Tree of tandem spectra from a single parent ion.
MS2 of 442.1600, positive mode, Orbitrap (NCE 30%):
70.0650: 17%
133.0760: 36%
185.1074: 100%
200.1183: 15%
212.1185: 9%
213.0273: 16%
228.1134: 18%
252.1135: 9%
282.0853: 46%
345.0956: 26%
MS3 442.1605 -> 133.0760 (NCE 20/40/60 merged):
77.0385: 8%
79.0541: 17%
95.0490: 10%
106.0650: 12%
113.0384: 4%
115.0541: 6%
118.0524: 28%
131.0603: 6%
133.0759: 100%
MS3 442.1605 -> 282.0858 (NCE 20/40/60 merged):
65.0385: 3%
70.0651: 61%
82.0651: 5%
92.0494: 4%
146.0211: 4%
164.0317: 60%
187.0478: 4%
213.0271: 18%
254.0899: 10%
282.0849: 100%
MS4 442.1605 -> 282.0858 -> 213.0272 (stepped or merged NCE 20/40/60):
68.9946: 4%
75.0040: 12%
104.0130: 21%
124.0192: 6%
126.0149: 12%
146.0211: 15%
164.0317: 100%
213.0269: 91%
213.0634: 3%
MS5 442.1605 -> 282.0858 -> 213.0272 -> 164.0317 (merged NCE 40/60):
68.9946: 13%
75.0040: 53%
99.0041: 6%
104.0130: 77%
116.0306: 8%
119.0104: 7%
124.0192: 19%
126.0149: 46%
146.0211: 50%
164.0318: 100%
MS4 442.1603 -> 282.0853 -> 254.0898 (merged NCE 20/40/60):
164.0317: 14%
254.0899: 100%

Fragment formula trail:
C21H19F3N7O+ -(C13H10F3N5O)-> C8H9N2+
{"adduct": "[M+H]+", "formula": "C21H18F3N7O", "smiles": "Cc1ccc2nc(C3CCCN3C(=O)c3cn(-c4ccc(C(F)(F)F)cn4)nn3)[nH]c2c1"}
